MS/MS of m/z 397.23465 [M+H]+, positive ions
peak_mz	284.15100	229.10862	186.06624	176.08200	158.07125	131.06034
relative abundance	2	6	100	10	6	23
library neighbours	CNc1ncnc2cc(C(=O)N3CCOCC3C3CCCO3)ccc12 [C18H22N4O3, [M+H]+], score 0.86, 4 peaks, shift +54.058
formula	C21H28N6O2
smiles	CNc1ncnc2cc(C(=O)N3CCN(CC(=O)N4CCCCC4)CC3)ccc12
instrument	Orbitrap ID-X
collision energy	NCE 60%
